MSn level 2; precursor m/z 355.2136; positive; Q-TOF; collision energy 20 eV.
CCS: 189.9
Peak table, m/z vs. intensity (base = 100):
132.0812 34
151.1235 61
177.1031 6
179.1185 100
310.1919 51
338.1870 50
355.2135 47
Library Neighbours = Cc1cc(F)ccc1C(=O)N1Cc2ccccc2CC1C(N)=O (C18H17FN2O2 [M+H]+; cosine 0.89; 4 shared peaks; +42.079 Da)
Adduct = [M+H]+
Neutral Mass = 354.2056
Formula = C20H26N4O2
Smiles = CCc1nn(C)c(CC)c1CC(=O)N1Cc2ccccc2CC1C(N)=O
